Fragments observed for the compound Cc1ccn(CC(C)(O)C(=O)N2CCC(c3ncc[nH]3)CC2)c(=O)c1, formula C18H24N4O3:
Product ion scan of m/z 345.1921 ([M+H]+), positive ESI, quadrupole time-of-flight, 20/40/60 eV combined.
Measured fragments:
166.087: 100% "C9H12NO2+"
194.082: 60% "C10H12NO3+"
110.061: 26% "C6H8NO+"
345.193: 11% "C18H25N4O3+"
152.119: 5% "C8H14N3+"
92.050: 4% "C6H6N+"
123.068: 2%
124.076: 2% "C7H10NO+"
CCS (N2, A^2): 179.1
